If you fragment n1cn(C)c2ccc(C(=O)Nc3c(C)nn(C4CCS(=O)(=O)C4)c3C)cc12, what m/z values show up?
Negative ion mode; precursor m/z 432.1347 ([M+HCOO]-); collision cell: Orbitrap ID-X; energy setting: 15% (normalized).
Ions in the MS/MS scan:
Major [> 30 %]: 386.129 [C18H20N5O3S-]
Moderate [5–30 %]: 44.998 / 268.120 [C14H14N5O-]
